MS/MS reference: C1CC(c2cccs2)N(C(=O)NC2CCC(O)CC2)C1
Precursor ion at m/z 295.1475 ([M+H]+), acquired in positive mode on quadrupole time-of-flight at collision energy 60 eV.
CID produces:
strong (>30%): 70.0654 [C4H8N+] 97.0112 [C5H5S+]
medium (5-30%): 103.0547 91.0550 81.0702 [C6H9+] 104.0617 77.0387 [C6H5+]
weak (<5%): 79.0546 [C6H7+] 137.0419 [C8H9S+] 68.0505 [C4H6N+] 135.0291 111.0272 [C6H7S+]
Collision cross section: 168.5
